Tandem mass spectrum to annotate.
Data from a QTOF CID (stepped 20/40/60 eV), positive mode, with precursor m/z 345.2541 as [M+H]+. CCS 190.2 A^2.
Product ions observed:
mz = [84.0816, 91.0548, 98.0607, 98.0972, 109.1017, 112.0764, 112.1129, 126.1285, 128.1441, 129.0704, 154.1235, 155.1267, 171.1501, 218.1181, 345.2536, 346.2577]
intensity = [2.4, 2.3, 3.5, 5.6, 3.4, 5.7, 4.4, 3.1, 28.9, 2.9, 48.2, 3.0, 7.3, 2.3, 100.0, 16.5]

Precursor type [M+H]+; M(neutral) = 345.2541 - 1.0073 = 344.2468 Da.
Only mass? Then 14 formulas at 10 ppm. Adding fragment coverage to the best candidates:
C21H32N2O2 +1.3 ppm, 86%
C18H33FN2O3 -2.0 ppm, 81%
C14H29FN8O +5.8 ppm, 82%
Fragment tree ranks C21H32N2O2 first (+1.3 ppm, RDBE 7).
Fragment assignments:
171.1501 C9H19N2O+, loss of C12H14O
154.1235 C9H16NO+, loss of C12H17NO
128.1441 C8H18N+, loss of C13H15NO2
112.0764 C6H10NO+, loss of C15H23NO
98.0972 C6H12N+, loss of C15H21NO2
Which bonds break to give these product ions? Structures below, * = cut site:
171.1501 *NC(=O)N1CCC(CC(C)C)C1
154.1235 *C(=O)N1CCC(CC(C)C)C1
128.1441 *N1CCC(CC(C)C)C1
Conclusion: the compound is c1ccccc1C1(CNC(=O)N2CCC(CC(C)C)C2)CCOCC1, formula C21H32N2O2.
Any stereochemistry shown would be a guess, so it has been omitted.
